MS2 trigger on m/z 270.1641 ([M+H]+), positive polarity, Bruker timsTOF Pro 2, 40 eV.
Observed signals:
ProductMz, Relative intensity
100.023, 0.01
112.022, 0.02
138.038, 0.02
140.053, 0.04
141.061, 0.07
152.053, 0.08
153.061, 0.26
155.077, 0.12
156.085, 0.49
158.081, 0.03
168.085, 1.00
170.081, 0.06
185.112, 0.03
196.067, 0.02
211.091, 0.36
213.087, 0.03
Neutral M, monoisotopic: 269.1562
Parent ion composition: C13H24N3OS+
Peak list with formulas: 211.091 C10H15N2OS+; 168.085 C9H14NS+; 156.085 C8H14NS+; 155.077 C8H13NS+; 153.061 C8H11NS+
What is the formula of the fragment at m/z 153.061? C8H11NS+
What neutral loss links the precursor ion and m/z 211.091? C3H9N
What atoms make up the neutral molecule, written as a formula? C13H23N3OS
How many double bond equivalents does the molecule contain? 4
Annotated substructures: urea, thiazole
Assigned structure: CC(C)NC(=O)NCCc1nc(C(C)(C)C)cs1
